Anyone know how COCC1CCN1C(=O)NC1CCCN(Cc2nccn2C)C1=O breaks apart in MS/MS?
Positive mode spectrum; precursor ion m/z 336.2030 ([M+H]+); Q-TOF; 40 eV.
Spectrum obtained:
mz <- c(85.0648, 95.0607, 125.0713, 153.0660, 235.1193)
intensity <- c(5, 100, 5, 7, 43)
